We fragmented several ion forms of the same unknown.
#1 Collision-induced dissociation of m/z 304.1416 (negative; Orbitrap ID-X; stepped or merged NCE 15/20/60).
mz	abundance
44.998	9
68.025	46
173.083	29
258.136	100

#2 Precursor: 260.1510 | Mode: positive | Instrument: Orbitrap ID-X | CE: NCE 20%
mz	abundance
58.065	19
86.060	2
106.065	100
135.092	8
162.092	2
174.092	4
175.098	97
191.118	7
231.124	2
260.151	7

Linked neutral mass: 259.1434 from 304.1416 as [M+HCOO]-, 259.1437 from 260.1510 as [M+H]+
Formula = C13H17N5O
Fragments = from the [M+H]+ precursor, 191.118 C11H15N2O+; 175.098 C9H11N4+; 135.092 C8H11N2+; 106.065 C7H8N+; 58.065 C3H8N+
Smiles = CC(CN)C(=O)Nc1cccc(Cn2cncn2)c1
